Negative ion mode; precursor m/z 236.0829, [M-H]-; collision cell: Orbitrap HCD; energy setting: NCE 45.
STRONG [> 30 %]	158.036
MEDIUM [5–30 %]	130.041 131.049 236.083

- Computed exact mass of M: 237.0902
- Formulas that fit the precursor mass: C14H11N3O (-0.1 ppm), C6H13ClFN7 (-1.4 ppm), C6H15N5O3S (+2.6 ppm); 4 CHNOPSFCl formulas within 5 ppm
- Which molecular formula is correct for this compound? C14H11N3O
- Which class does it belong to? Organoheterocyclic compounds > Pyrrolopyridines
- What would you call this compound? OAC1
- Inferred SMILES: O=C(Nc1cc2cc[nH]c2cn1)c1ccccc1
